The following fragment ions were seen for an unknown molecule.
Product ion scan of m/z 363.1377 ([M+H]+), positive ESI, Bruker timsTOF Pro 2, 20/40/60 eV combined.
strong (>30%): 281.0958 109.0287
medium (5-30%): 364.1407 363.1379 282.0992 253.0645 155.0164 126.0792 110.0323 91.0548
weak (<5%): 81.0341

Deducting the [M+H]+ adduct from the precursor gives 363.1377 - 1.0073 = 362.1304 Da.
Neutral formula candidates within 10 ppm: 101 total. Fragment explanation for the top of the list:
C11H22N8O2S2 -0.8 ppm, 88%
C18H22N2O4S +1.1 ppm, 94%
C15H23FN2O5S -2.1 ppm, 94%
C13H23ClN6O2S +3.5 ppm, 94%
Parsimony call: C18H22N2O4S (+1.1 ppm, RDBE 9) beats C15H23FN2O5S, which covers the fragments equally but needs more heteroatom kinds.
Key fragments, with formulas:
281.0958 C13H17N2O3S+, loss of C5H6O
155.0164 C7H7O2S+, loss of C11H16N2O2
126.0792 C6H10N2O+, loss of C12H13O3S
109.0287 C6H5O2+, loss of C12H18N2O2S
91.0548 C7H7+, loss of C11H16N2O4S
Interpreted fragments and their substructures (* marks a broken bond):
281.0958 *C(=O)N1CCCN(S(=O)(=O)c2ccc(C)cc2)CC1
155.0164 *S(=O)(=O)c1ccc(C)cc1
126.0792 *C(=O)N1CCCN(*)CC1
109.0287 *C(=O)c1occc1C
Annotation: Cc1ccc(S(=O)(=O)N2CCCN(C(=O)c3occc3C)CC2)cc1, C18H22N2O4S
